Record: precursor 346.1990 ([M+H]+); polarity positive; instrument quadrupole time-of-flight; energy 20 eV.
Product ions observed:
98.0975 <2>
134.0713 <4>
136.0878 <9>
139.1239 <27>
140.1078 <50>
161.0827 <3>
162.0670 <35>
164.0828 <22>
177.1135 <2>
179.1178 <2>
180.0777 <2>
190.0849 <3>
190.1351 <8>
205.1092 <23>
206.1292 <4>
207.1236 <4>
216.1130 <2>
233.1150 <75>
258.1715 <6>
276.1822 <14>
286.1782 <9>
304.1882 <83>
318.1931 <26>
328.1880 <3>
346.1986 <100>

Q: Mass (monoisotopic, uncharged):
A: 345.1913
Q: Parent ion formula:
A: C16H24N7O2+
Q: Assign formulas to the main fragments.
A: 304.1882 C14H22N7O+, 286.1782 C14H20N7+, 233.1150 C10H13N6O+, 205.1092 C10H13N4O+, 164.0828 C8H10N3O+, 162.0670 C8H8N3O+, 140.1078 C8H14NO+, 139.1239 C8H15N2+
Q: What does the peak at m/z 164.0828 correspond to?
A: C8H10N3O+
Q: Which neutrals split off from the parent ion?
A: C2H2O (ketene) to 304.1882
Q: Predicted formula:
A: C16H23N7O2
Q: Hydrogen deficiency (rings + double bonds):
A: 9
Q: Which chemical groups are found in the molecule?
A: amide; piperazine; pyrazole
Q: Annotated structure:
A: CC(=O)N1CCN(C(=O)c2nnn(-c3ccn(C)n3)c2C)C(C)(C)C1
